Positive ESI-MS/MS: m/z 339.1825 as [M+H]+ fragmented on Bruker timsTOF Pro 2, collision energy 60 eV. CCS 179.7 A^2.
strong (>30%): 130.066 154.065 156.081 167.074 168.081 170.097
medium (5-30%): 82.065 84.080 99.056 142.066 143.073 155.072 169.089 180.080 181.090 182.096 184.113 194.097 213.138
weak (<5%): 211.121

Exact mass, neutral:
338.1743
Best-matching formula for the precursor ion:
C19H23N4O2+
Q: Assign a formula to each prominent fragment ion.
170.097 C12H12N+; 168.081 C12H10N+; 156.081 C11H10N+; 154.065 C11H8N+; 130.066 C9H8N+
Loss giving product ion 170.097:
C7H11N3O2
Assigned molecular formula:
C19H22N4O2
What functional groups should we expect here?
amide; urea; benzene ring; pyridine; piperidine
Write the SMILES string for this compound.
C1CC1(NC(N)=O)C(=O)N1CCC(c2ccnc3ccccc23)CC1
